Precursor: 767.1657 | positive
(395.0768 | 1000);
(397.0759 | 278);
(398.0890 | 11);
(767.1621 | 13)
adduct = [2M+Na]+
formula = C19H17ClN2O4
precursor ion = C38H34Cl2N4NaO8+
fragments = 395.0768 C19H17ClN2NaO4+
instrument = Bruker timsTOF Pro 2
collision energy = 20/40/60 eV combined
ccs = 246.0
